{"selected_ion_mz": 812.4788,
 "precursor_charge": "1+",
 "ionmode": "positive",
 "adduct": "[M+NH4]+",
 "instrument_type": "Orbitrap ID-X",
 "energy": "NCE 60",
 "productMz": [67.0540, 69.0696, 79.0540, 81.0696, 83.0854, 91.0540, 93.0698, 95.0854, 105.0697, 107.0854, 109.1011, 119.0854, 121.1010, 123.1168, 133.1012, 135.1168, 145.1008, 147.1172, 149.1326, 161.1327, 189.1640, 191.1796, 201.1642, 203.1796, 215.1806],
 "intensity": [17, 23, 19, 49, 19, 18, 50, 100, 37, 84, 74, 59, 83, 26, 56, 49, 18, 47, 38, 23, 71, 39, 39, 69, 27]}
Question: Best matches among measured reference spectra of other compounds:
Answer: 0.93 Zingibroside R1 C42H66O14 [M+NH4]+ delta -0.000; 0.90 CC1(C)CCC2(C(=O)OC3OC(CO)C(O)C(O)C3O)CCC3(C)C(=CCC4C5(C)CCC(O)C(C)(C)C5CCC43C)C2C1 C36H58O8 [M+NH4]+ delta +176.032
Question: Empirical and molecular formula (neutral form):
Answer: C42H66O14
Question: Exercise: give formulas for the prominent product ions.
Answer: 189.1640 C14H21+; 121.1010 C9H13+; 109.1011 C8H13+; 107.0854 C8H11+; 95.0854 C7H11+
Question: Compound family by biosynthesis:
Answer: Terpenoids; Triterpenoids
Question: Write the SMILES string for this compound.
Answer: CC1(C)CCC2(C(=O)OC3OC(CO)C(O)C(O)C3O)CCC3(C)C(=CCC4C5(C)CCC(OC6OC(C(=O)O)C(O)C(O)C6O)C(C)(C)C5CCC43C)C2C1
Question: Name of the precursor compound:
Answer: Wedelin
Question: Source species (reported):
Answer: Panax japonicus, Chenopodium quinoa, Panax stipuleanatus and others
